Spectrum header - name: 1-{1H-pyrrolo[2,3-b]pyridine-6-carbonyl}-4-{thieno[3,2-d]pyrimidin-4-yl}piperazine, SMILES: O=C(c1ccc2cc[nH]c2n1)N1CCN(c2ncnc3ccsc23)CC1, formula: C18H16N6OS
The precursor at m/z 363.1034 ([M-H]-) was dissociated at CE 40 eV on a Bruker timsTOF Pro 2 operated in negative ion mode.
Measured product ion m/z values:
High, > 30 %: 186.0675 [C10H8N3O-], 117.0457 [C7H5N2-], 150.0134 [C6H4N3S-]
Mid, 5–30 %: 219.0704 [C10H11N4S-], 150.9964, 171.0437, 159.0557 [C9H7N2O-]
Low, ≤ 5 %: 185.0588
CCS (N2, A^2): 190.9
